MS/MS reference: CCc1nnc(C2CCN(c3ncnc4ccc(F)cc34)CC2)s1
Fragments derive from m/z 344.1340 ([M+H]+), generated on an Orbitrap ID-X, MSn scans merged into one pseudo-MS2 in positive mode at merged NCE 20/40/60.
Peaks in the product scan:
- 65.038|2
- 71.990|2
- 82.065|3
- 122.040|4
- 123.035|3
- 147.035|4
- 148.030|3
- 149.051|12
- 155.064|6
- 176.062|38
- 181.079|30
- 230.109|7
- 257.120|13
- 344.134|100
